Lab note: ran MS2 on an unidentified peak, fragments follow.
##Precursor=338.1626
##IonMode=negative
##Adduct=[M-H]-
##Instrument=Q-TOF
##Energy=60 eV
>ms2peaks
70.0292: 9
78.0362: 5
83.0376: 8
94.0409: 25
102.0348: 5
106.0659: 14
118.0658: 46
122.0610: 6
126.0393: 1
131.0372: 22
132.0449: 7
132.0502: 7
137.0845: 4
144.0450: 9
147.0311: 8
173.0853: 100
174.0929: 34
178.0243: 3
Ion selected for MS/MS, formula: C18H20N5O2-. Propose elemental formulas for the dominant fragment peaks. 174.0929 C11H12NO-; 147.0311 C6H3N4O-; 144.0450 C9H6NO-; 131.0372 C6H3N4-; 118.0658 C8H8N-; 106.0659 C7H8N-; 94.0409 C4H4N3-; 70.0292 C3H4NO-. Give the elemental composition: C18H21N5O2. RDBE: 11. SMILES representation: O=C(Nc1ccc(CC(=O)Nc2cncnc2N(C)C)cc1)C1CC1.
